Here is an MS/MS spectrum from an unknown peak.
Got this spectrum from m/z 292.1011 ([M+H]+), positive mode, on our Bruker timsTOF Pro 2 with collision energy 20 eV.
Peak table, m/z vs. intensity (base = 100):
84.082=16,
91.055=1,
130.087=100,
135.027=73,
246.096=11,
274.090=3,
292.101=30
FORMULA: C15H17NO3S
NAME: 1-(2,3-dihydro-1-benzothiophene-3-carbonyl)piperidine-2-carboxylic acid
SMILES: O=C(O)C1CCCCN1C(=O)C1CSc2ccccc21
